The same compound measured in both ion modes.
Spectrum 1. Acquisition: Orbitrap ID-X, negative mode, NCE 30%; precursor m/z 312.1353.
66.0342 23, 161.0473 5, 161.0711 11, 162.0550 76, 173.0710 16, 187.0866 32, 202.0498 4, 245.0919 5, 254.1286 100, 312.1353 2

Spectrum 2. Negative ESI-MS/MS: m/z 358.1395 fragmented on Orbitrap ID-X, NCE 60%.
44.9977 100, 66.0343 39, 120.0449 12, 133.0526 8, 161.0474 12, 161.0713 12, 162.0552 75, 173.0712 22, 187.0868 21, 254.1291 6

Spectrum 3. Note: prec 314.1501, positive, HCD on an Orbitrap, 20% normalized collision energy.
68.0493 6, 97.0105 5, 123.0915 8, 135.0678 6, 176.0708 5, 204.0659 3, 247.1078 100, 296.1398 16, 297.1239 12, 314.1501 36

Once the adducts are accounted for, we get 313.1426 from 312.1353 as [M-H]-, 313.1413 from 358.1395 as [M+HCOO]-, 313.1428 from 314.1501 as [M+H]+.
formula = C17H19N3O3
fragments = from the [M+H]+ precursor, 297.1239 C17H17N2O3+; 296.1398 C17H18N3O2+; 247.1078 C13H15N2O3+; 123.0915 C7H11N2+; 68.0493 C4H6N+
smiles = O=C(COc1ccc2c(c1)NC(=O)CC2)NCCn1cccc1
